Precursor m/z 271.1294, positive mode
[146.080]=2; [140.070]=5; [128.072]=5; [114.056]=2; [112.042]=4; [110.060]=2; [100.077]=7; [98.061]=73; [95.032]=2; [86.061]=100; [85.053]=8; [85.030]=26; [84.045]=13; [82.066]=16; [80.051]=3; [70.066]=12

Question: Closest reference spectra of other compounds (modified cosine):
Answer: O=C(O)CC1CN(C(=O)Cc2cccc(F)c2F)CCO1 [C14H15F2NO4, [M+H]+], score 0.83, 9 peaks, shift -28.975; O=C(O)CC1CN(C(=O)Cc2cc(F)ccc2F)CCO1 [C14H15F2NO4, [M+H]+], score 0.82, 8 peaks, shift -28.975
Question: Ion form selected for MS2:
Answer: [M+H]+
Question: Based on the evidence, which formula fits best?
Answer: C12H18N2O5
Question: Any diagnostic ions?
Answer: 100.077 = methylene-morpholinium; 70.066 = pyrrolinium (proline/pyrrolidine immonium)
Question: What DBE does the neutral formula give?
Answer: 5
Question: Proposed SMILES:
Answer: CN1CC(C(=O)N2CCOC(CC(=O)O)C2)CC1=O
Question: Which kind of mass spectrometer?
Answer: Bruker timsTOF Pro 2
Question: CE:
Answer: 60 eV
Question: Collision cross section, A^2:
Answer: 160.4
